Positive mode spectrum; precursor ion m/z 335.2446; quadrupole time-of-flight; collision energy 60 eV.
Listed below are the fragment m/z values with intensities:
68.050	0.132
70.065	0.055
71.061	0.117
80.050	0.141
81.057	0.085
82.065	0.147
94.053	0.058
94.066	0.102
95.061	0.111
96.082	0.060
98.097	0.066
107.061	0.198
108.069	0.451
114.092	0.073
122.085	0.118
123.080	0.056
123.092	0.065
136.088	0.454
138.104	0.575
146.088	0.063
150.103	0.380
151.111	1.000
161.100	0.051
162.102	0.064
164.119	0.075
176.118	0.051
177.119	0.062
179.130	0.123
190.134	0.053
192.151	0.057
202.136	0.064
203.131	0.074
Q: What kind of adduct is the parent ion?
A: [M+H]+
Q: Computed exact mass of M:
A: 334.2369
Q: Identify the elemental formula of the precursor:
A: C18H31N4O2+
Q: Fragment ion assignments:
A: 151.111 C10H15O+, 138.104 C7H12N3+, 136.088 C7H10N3+
Q: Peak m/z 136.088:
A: C7H10N3+
Q: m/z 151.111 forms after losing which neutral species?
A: C8H16N4O
Q: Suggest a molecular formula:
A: C18H30N4O2
Q: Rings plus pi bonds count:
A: 6
Q: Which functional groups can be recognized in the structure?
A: tertiary amine; aniline nitrogen; piperidine; pyrimidine
Q: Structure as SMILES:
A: Cc1cc(CN2CCC(OC3CCOCC3)CC2)nc(N(C)C)n1
